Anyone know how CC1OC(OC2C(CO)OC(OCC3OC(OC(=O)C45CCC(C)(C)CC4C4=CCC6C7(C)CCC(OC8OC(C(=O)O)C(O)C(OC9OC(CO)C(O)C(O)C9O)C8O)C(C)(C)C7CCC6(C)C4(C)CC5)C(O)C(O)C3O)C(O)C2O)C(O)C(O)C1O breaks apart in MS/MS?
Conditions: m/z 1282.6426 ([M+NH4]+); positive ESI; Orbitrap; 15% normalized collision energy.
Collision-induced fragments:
5-30%	111.0438	129.0545	147.0650	255.0861	325.1130	435.1493	471.1714
30-100%	273.0973	309.1185	439.3575
